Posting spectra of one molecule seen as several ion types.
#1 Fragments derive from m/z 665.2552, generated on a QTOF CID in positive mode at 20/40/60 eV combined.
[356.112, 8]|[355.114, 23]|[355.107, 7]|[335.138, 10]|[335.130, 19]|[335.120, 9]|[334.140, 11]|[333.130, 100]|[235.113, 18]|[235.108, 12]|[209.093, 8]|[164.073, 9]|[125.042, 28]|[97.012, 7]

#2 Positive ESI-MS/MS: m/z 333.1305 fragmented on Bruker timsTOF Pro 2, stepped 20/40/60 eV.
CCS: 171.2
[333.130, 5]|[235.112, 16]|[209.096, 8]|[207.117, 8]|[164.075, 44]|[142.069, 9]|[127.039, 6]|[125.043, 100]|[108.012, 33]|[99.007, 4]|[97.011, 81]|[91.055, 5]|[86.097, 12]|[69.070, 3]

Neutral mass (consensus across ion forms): 332.1240 from 665.2552 as [2M+H]+; 332.1232 from 333.1305 as [M+H]+
- Which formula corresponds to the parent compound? C14H24N2O3S2
- Write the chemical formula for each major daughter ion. from the [2M+H]+ precursor, 333.130 C14H25N2O3S2+, 164.073 C6H14NO2S+, 125.042 C7H9S+
- Structure, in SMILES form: C(C)C(C)C(NS(C)(=O)=O)C(=O)NC(C)Cc1cccs1
